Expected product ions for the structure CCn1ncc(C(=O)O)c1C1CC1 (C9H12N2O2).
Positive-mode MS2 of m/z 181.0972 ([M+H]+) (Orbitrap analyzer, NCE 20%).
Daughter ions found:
181.0969 100 C9H13N2O2+
137.1071 15 C8H13N2+
109.0757 10 C6H9N2+
135.0550 8 C7H7N2O+
153.0656 4 C7H9N2O2+
81.0444 3 C4H5N2+
163.0863 3 C9H11N2O+
